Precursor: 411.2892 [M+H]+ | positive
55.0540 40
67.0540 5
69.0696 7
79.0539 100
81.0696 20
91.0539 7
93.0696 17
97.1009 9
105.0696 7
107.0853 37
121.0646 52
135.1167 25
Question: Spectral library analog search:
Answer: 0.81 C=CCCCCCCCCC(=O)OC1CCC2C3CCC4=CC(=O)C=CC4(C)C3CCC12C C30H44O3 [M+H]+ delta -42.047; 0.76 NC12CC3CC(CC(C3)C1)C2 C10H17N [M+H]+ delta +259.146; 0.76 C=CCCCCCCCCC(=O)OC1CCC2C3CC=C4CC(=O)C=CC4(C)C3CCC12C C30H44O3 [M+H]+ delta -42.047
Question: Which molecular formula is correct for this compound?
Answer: C27H38O3
Question: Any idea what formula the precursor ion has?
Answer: C27H39O3+
Question: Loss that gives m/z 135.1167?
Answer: C17H24O3
Question: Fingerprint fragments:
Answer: 69.0696 = prenyl cation
Question: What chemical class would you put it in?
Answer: Steroids and steroid derivatives / Steroid esters
Question: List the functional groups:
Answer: ester, ketone, steroid-type tetracycle
Question: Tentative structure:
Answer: CC12C=CC(=O)C=C1CCC1C2CCC2(C)C(OC(=O)CCC3CCCC3)CCC12
Question: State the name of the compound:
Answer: Boldenone Cypionate
Question: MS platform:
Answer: Orbitrap ID-X
Question: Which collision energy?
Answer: NCE 60%
